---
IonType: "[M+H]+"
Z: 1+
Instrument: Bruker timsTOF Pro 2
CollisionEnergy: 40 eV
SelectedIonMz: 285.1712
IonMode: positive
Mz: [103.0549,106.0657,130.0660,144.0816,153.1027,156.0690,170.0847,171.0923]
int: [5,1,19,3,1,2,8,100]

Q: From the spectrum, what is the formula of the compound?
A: C16H20N4O
Q: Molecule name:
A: 3-(cyclopropylmethyl)-1-[(1-methyl-1H-imidazol-2-yl)(phenyl)methyl]urea
Q: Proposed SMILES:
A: Cn1ccnc1C(NC(=O)NCC1CC1)c1ccccc1
